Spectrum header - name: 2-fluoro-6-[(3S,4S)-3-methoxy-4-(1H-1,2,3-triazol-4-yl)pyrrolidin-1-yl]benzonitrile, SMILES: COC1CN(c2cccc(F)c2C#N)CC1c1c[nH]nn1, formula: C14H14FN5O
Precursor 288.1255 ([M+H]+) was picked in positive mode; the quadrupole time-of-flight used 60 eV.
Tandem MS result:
big peaks:
80.0500 [C5H6N+],100.0185 [C7H2N+],134.0408 [C8H5FN+],140.0495,158.0425,172.0563 [C11H7FN+],185.0633,199.0668 [C12H8FN2+],210.0594
mid-size peaks:
127.0299,179.0612 [C9H8FN2O+],184.0566
CCS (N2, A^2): 161.1
